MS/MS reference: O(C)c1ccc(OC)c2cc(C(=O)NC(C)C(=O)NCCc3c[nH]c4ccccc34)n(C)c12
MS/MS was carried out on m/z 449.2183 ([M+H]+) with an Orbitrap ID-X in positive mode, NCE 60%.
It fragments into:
**large [>30%]** 144.0808	149.0598	190.0864	218.0813
**medium [5-30%]** 179.0578
**small [<5%]** 143.0730	145.0524	147.0679	160.0758	175.0631	203.0579	218.1188
